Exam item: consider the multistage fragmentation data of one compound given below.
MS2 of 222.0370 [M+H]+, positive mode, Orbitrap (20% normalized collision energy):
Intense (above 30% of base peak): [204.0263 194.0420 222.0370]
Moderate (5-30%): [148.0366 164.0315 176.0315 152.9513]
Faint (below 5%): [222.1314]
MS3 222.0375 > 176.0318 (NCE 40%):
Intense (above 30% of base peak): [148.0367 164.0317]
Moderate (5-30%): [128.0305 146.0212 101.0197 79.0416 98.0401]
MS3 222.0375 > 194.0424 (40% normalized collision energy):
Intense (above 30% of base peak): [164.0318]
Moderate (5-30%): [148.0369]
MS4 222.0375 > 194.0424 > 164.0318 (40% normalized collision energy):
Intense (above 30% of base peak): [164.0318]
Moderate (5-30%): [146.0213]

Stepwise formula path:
C8H7F3NO3+ -(CH2O2)-> C7H5F3NO+
C8H7F3NO3+ -(CO)-> C7H7F3NO2+ -(CH2O)-> C6H5F3NO+
FORMULA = C8H6F3NO3
SMILES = c1c(C(F)(F)F)ccc(=O)n1CC(=O)O
